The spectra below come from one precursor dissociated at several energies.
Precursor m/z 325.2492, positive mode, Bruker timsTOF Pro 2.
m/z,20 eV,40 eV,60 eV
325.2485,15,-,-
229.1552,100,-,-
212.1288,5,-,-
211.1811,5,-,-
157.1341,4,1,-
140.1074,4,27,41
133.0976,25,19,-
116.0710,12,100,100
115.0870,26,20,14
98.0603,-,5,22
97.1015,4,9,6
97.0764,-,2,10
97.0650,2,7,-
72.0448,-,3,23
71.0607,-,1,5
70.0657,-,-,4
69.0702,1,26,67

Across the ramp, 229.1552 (C11H21N2O3+) is the base peak at the low end and 116.0710 (C5H10NO2+) at the high end.
adduct	[M+H]+
fragments	229.1552 C11H21N2O3+; 140.1074 C8H14NO+; 133.0976 C5H13N2O2+; 116.0710 C5H10NO2+; 115.0870 C5H11N2O+; 98.0603 C5H8NO+; 97.0764 C5H9N2+; 72.0448 C3H6NO+
formula	C18H32N2O3
name	N-[2-(cyclopentylformamido)ethyl]-2-[(3-methylcyclohexyl)oxy]propanamide
smiles	CC1CCCC(OC(C)C(=O)NCCNC(=O)C2CCCC2)C1
